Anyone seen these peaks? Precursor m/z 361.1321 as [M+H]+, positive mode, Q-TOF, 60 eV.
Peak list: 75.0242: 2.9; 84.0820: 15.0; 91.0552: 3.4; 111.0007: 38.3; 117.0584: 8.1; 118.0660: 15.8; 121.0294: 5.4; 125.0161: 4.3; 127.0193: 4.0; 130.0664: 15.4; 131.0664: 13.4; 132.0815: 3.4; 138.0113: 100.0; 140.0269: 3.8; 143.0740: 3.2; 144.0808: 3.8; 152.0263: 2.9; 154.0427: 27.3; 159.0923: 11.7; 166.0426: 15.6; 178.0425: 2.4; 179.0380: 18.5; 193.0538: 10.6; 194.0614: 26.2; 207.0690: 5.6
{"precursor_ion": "C19H22ClN2O3+", "fragments": "179.0380 C9H8ClN2+, 154.0427 C8H9ClN+, 138.0113 C7H5ClN+, 118.0660 C8H8N+, 111.0007 C6H4Cl+", "formula": "C19H21ClN2O3", "rdbe": "10", "groups": "carboxylic acid; tertiary amine; aniline nitrogen; benzene ring; piperazine; aryl chloride", "smiles": "O=C(O)c1ccccc1OCCN1CCN(c2ccccc2Cl)CC1"}
